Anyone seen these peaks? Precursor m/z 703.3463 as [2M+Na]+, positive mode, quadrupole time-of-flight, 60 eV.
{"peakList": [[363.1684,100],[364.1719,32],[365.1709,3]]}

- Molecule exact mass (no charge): 340.1787
- State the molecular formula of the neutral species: C20H24N2O3
- Ion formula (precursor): C40H48N4NaO6+
- Assigned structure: CCn1c2ccccc2c2cc(NC(=O)C(O)C(C)(O)CC)ccc21
